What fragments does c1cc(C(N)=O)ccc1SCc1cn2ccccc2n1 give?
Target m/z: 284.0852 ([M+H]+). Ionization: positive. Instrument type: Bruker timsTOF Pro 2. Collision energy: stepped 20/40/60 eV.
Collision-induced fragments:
131.061 = 100; 105.046 = 29; 284.086 = 25; 78.035 = 6
CCS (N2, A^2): 160.7
